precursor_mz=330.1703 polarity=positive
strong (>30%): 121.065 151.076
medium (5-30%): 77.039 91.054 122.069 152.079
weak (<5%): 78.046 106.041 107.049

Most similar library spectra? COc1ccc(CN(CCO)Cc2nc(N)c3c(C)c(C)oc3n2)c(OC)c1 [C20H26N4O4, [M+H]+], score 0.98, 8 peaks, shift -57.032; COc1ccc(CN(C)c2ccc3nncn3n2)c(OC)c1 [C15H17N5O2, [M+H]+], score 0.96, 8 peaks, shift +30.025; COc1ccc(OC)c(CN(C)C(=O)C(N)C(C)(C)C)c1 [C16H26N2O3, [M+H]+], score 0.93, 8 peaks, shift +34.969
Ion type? [M+H]+
Predicted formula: C19H23NO4
Do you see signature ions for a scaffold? 121.065 = methoxybenzyl; 107.049 = hydroxybenzyl; 91.054 = benzyl/tropylium; 77.039 = phenyl
Write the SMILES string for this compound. COc1cccc(CNC(=O)CCc2ccc(OC)c(OC)c2)c1
Identity: 3-(3,4-dimethoxyphenyl)-N-[(3-methoxyphenyl)methyl]propanamide
Which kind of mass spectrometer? Bruker timsTOF Pro 2
Energy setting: 40 eV
CCS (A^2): 182.3
